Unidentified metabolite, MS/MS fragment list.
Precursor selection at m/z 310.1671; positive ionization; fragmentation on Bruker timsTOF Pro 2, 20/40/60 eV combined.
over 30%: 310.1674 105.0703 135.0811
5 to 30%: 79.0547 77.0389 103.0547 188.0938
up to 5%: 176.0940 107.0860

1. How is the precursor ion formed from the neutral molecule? [M+H]+
2. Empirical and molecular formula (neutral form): C17H19N5O
3. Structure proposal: COc1cccc(CNc2ncnc3c2ncn3C2CC2)c1C
